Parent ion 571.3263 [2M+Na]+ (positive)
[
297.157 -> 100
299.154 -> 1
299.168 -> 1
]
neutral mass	274.1681
formula	C16H22N2O2
fragments	297.157 C16H22N2NaO2+
instrument	Bruker timsTOF Pro 2
collision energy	40 eV
ccs	237.8
